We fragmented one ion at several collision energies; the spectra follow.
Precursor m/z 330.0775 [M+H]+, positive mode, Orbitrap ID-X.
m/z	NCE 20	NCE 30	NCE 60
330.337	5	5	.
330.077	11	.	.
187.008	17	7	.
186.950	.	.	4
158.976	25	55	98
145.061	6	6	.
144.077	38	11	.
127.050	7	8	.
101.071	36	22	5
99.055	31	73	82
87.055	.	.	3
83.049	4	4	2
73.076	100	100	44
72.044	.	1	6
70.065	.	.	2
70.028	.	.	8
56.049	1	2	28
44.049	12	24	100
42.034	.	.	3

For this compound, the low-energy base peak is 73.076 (C3H9N2+) and the high-energy base peak is 44.049 (C2H6N+).
Q: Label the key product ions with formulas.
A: 187.008 C9H9Cl2+, 158.976 C7H5Cl2+, 144.077 C5H10N3O2+, 101.071 C4H9N2O+, 99.055 C4H7N2O+, 73.076 C3H9N2+, 56.049 C3H6N+, 44.049 C2H6N+
Q: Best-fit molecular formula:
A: C14H17Cl2N3O2
Q: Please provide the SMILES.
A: CC(Cc1ccc(Cl)cc1Cl)NC(=O)N1CCNC(=O)C1
